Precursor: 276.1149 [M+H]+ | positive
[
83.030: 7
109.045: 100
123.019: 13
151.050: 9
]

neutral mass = 275.1070
candidate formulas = C16H18ClNO (-0.2 ppm), C14H14FN3O2 (+2.2 ppm), C8H16F3N3O4 (-6.1 ppm), C9H14F5N3O (+7.0 ppm); 22 CHNOPSFCl formulas within 10 ppm
formula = C14H14FN3O2
fragments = 151.050 C7H7N2O2+, 123.019 C5H3N2O2+, 109.045 C7H6F+
diagnostic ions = 109.045 = fluorobenzyl
smiles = O=C(NCc1ccc(F)cc1)c1cnn2c1OCCC2
instrument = Bruker timsTOF Pro 2
collision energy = 40 eV
ccs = 164.4
